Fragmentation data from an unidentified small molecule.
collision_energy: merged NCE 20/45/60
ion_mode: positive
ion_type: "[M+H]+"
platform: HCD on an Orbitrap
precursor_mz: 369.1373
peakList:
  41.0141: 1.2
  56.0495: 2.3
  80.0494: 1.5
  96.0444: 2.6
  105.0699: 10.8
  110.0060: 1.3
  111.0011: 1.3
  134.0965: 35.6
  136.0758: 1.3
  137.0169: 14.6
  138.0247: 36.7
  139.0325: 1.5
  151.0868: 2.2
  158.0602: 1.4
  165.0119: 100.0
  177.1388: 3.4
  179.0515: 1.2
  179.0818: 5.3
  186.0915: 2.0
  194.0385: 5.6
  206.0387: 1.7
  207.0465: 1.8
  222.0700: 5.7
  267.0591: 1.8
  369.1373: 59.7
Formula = C19H20N4O2S
Smiles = c1ccc(CC2C(=O)NCCCN2C(=O)Cc2csc3nccn23)cc1
